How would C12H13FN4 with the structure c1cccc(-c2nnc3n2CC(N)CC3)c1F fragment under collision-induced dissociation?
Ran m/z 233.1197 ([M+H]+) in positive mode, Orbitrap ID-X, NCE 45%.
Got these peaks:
    mz 56.049 abund 0.40 <C3H6N+>
    mz 68.049 abund 0.48 <C4H6N+>
    mz 70.065 abund 0.14 <C4H8N+>
    mz 122.040 abund 0.28
    mz 178.078 abund 0.49 <C9H9FN3+>
    mz 190.077 abund 1.00 <C10H9FN3+>
    mz 216.093 abund 0.58 <C12H11FN3+>
    mz 233.120 abund 0.11 <C12H14FN4+>
